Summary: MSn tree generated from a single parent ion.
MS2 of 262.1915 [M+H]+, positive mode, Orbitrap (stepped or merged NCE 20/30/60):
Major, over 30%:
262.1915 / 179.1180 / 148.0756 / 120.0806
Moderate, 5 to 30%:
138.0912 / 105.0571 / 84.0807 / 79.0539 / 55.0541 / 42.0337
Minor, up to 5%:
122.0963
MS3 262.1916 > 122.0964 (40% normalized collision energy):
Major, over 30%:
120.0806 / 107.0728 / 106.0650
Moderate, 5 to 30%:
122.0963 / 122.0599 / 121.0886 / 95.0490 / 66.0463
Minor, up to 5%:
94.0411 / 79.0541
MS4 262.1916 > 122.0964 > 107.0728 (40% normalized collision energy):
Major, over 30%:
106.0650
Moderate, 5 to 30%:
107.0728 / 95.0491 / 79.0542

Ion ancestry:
C15H24N3O+ -(C7H12N2O)-> C8H12N+ -(CH3)-> C7H9N+
1. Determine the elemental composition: C15H23N3O
2. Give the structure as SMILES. N(C)(C)c1cccc(C(=O)N(C)C2CCNCC2)c1
